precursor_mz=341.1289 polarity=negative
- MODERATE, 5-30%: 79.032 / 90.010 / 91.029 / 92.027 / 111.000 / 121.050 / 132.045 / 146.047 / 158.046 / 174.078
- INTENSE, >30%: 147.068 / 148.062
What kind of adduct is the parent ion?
[M-H]-
Which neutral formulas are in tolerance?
C17H19ClN6 (+0.6 ppm), C11H20F6N2O3 (-4.8 ppm), C18H14N8 (+5.9 ppm), C11H24Cl2N6O2 (+7.0 ppm), C11H26N4O4S2 (-9.9 ppm); 64 CHNOPSFCl formulas within 10 ppm
Which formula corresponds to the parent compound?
C17H19ClN6
Formula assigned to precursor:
C17H18ClN6-
What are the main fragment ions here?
174.078 C8H8N5-, 158.046 C7H4N5-, 148.062 C6H6N5-, 147.068 C7H7N4-, 146.047 C6H4N5-, 132.045 C6H4N4-, 121.050 C5H5N4-, 111.000 C6H4Cl-
The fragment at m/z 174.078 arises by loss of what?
C9H10ClN
Present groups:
tertiary amine; benzene ring; pyrrolidine; pyrazole; pyrimidine; aryl chloride
Which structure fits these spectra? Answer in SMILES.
CN1CCC(Nc2ncnc3c2cnn3C)C1c1ccc(Cl)cc1
Identified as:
2-(4-chlorophenyl)-1-methyl-N-{1-methyl-1H-pyrazolo[3,4-d]pyrimidin-4-yl}pyrrolidin-3-amine
Instrument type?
Bruker timsTOF Pro 2
Which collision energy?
60 eV
Collision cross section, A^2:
184.7
